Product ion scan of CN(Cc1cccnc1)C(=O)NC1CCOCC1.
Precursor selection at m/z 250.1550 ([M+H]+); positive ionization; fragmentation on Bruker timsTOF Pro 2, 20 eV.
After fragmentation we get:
(92.050 0.98) [C6H6N+]
(94.066 0.05) [C6H8N+]
(123.092 0.11) [C7H11N2+]
(149.072 0.09) [C8H9N2O+]
(166.098 0.19) [C8H12N3O+]
(193.134 0.04)
(250.156 1.00) [C13H20N3O2+]
CCS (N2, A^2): 167.0
